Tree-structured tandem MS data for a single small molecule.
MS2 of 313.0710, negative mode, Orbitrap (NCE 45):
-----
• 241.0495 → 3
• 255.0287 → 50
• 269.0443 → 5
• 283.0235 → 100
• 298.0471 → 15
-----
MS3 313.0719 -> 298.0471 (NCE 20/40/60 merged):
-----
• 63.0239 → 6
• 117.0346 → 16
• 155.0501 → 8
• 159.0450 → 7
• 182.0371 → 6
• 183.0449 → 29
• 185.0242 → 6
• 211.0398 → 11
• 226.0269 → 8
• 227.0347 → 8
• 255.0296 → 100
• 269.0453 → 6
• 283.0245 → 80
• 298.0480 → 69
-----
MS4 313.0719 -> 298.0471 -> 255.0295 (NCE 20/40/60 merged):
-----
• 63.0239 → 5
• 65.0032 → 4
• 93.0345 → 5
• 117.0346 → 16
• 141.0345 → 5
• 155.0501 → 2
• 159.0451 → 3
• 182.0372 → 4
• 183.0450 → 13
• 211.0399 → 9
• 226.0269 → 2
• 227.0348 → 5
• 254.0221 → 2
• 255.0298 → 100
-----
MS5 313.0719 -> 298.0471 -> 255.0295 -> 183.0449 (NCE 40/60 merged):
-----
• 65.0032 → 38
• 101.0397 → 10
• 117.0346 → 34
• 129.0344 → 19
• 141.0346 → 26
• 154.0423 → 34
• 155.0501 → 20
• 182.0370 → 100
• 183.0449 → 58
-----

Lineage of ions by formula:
C17H13O6- -(CH3)-> C16H10O6- -(C2H3O)-> C14H7O5-
{"adduct": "[M-H]-", "formula": "C17H14O6", "class": "Flavonoids", "smiles": "COc1ccc(-c2oc3cc(O)cc(O)c3c(=O)c2OC)cc1", "name": "Ermanin", "reported_from": "Tanacetum microphyllum, Agnorhiza bolanderi, among others"}
